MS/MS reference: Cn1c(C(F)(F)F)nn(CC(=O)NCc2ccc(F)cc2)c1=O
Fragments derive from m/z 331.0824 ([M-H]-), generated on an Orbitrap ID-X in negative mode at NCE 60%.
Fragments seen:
MAJOR, above 30% of base peak: [41.9980, 97.0037, 97.0201, 166.0225]
MODERATE, 5-30%: [55.0296, 68.9951, 95.0296]
